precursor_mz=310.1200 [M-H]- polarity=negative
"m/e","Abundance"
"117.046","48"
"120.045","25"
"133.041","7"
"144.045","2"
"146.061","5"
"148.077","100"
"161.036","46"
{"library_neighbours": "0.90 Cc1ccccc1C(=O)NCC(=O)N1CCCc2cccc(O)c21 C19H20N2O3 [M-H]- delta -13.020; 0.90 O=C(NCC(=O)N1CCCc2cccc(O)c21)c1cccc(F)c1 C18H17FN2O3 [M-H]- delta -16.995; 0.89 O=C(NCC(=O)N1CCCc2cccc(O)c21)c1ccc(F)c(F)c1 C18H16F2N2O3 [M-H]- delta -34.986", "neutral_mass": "311.1270", "candidate_formulas": "C17H17N3O3 (+0.9 ppm), C15H19F2N3S (+1.6 ppm), C14H21ClF3NO (+2.9 ppm); 37 CHNOPSFCl formulas within 10 ppm", "formula": "C17H17N3O3", "groups": "amide, phenol, benzene ring, pyridine", "smiles": "O=C(NCC(=O)N1CCCc2cccc(O)c21)c1cccnc1", "instrument": "Bruker timsTOF Pro 2", "collision_energy": "40 eV", "ccs": "172.8"}
